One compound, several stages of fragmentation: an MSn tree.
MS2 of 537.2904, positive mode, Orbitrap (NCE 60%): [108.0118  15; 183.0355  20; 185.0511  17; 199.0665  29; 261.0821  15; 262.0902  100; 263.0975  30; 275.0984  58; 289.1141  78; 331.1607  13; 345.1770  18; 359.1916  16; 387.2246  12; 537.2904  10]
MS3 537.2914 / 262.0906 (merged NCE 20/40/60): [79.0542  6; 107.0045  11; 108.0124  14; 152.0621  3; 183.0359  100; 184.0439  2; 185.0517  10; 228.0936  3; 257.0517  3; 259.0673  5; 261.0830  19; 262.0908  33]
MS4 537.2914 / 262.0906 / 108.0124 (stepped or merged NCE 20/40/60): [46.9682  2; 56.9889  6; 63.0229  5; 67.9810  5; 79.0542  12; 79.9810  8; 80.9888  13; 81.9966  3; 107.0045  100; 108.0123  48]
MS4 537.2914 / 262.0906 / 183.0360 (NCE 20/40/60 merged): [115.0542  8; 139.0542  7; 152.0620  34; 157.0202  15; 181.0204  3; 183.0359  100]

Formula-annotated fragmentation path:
C36H42O2P+, minus C18H27O2 gives C18H15P+, minus C6H7 gives C12H8P+
Q: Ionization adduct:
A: [M]+
Q: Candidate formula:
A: C36H42O2P+
Q: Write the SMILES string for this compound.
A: CC1=C(C)C(=O)C(CCCCCCCCCC[P+](c2ccccc2)(c2ccccc2)c2ccccc2)=CC1=O
Q: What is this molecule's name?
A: SKQ-1 ion
